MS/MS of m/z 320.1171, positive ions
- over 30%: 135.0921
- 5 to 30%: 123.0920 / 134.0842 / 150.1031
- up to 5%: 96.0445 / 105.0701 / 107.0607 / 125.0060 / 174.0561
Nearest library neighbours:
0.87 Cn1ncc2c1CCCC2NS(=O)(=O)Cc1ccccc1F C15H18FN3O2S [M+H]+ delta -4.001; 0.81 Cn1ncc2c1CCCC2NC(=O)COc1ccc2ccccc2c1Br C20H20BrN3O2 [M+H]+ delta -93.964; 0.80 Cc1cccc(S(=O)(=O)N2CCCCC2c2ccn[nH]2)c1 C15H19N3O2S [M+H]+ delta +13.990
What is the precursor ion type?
[M+H]+
Formula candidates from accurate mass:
C11H21ClF3N3S (+0.4 ppm), C13H21NO6S (+2.7 ppm), C16H18ClN3O2 (+3.4 ppm); 24 CHNOPSFCl formulas within 5 ppm
MolecularFormula:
C16H18ClN3O2
Give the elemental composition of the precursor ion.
C16H19ClN3O2+
Inferred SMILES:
O=C(COc1ccc(Cl)cc1)NCc1cnn2c1CCCC2
Instrument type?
Orbitrap ID-X
Which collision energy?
NCE 45
